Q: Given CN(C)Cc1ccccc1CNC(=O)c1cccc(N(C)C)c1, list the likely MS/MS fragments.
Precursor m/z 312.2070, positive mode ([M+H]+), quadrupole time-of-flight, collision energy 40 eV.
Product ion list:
m/z 77.0388 0.04 = C6H5+; 79.0544 0.06 = C6H7+; 91.0545 0.03 = C7H7+; 105.0575 0.05 = C7H7N+; 105.0703 0.23 = C8H9+; 118.0658 0.03 = C8H8N+; 120.0813 1.00 = C8H10N+; 148.0764 0.78 = C9H10NO+; 224.1437 0.08
Ion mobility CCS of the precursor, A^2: 179.2
